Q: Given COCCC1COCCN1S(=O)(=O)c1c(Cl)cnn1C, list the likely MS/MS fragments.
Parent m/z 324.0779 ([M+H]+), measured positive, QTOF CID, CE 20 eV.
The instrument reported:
84.045	13
86.061	6
150.023	4
180.033	5
222.011	8
264.021	100
292.052	13
Ion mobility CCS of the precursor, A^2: 158.0
